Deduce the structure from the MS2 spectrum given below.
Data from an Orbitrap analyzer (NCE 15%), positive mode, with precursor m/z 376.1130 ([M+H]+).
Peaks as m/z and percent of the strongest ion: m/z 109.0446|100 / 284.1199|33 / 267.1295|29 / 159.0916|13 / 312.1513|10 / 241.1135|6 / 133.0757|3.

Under [M+H]+, neutral M equals 376.1130 - 1.0073 = 375.1057 Da.
My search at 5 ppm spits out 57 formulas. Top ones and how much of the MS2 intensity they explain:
C10H20ClF2N7O2S +0.4 ppm, 91%
C9H20F2N7O3PS +0.9 ppm, 100%
C18H18FN3O3S +1.2 ppm, 100%
C15H19F2N3O4S -1.9 ppm, 97%
Fragment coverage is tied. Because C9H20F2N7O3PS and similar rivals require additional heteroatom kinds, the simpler C18H18FN3O3S is chosen (+1.2 ppm; RDBE 11).
Annotated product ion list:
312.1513 C18H19FN3O+, loss of sulfur dioxide (O2S)
284.1199 C16H15FN3O+, loss of C2H4O2S
241.1135 C15H14FN2+, loss of C3H5NO3S
159.0916 C10H11N2+, loss of C8H8FNO3S
109.0446 C7H6F+, loss of C11H13N3O3S; fluorobenzyl
Likely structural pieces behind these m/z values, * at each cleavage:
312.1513 *N(CC(=O)NCc1ccc(F)cc1)c1ccccc1N(*)C1CC1
109.0446 *Cc1ccc(F)cc1
Structure: O=C(CN1c2ccccc2N(C2CC2)S1(=O)=O)NCc1ccc(F)cc1 (C18H18FN3O3S).
